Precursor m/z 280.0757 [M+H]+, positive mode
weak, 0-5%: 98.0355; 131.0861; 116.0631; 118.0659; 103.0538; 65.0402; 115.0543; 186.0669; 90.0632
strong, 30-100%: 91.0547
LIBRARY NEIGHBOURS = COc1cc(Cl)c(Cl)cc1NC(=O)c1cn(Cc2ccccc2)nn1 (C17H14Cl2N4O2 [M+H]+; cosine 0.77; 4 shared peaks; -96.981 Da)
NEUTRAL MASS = 279.0678
CANDIDATE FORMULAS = C12H13N3O3S (+2.4 ppm), C7H8F3N7O2 (-2.6 ppm), C6H15F2N3O5S (-5.8 ppm), C7H13F4N3O2S (+7.0 ppm), C12H13F4NS (-7.4 ppm); 39 CHNOPSFCl formulas within 10 ppm
FORMULA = C12H13N3O3S
FRAGMENTS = 98.0355 C3H4N3O+; 91.0547 C7H7+
SMILES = C=CCn1c(S(=O)(=O)Cc2ccccc2)n[nH]c1=O
NAME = 3-phenylmethanesulfonyl-4-(prop-2-en-1-yl)-4,5-dihydro-1H-1,2,4-triazol-5-one
INSTRUMENT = Bruker timsTOF Pro 2
COLLISION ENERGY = 40 eV
CCS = 155.4
